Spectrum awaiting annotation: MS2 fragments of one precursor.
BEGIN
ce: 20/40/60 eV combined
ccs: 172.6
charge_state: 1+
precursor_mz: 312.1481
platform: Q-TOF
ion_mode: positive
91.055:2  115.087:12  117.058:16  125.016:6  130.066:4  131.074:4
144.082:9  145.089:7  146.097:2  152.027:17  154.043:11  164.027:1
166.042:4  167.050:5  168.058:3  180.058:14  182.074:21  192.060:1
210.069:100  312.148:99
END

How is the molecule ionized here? [M+H]+
Q: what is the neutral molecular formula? C15H22ClN3O2
Structure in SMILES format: CN(C)CC(=O)NCc1cc(Cl)ccc1N1CCOCC1
